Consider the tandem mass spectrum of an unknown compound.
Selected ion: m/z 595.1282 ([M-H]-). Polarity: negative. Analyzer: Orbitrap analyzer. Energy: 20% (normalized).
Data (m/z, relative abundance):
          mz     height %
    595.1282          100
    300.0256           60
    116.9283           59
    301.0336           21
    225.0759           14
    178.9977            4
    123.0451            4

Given [M-H]-, one obtains M = 595.1282 + 1.0073 = 596.1355 Da.
Mass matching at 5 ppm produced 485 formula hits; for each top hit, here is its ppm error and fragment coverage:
C28H22F2N4O9 0.0 ppm, 63%
C25H25N8O6PS -0.1 ppm, 63%
C27H30Cl2F4O6 -0.1 ppm, 63%
C24H27F3O14 +0.3 ppm, 63%
C26H28O16 -3.8 ppm, 63%
Coverage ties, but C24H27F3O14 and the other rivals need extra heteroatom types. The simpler C26H28O16 is right (-3.8 ppm; RDBE 13).
Main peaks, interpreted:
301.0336 C15H9O7-, loss of C11H18O9
300.0256 C15H8O7-, loss of C11H19O9
What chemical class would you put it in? Flavonoid glycosides
Taxonomic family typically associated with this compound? Asteraceae
These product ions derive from c1(OC2OC(CO)C(O)C(O)C2OC2OCC(O)(CO)C2O)c(-c2ccc(O)c(O)c2)oc2cc(O)cc(O)c2c1=O, molecular formula C26H28O16.
